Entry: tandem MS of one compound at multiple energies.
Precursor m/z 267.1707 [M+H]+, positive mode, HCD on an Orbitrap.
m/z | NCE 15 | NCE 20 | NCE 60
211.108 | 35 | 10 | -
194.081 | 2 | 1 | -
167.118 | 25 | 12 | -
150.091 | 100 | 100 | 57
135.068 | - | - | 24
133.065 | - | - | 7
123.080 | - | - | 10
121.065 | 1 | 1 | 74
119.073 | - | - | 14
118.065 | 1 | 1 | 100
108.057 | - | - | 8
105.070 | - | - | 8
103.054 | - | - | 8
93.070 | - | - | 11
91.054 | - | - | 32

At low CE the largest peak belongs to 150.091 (C9H12NO+); by high CE, 118.065 (C8H8N+) is largest.
Fragments: 211.108 C10H15N2O3+; 167.118 C9H15N2O+; 150.091 C9H12NO+; 135.068 C8H9NO+; 123.080 C8H11O+; 121.065 C8H9O+; 119.073 C8H9N+; 118.065 C8H8N+
Formula: C14H22N2O3
Smiles: COc1ccccc1C(CN)NC(=O)OC(C)(C)C
